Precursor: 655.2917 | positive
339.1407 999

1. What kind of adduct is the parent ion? [2M+Na]+
2. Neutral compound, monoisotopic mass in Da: 316.1511
3. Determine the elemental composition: C14H19F3N4O
4. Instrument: Bruker timsTOF Pro 2
5. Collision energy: stepped 20/40/60 eV
6. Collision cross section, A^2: 237.6
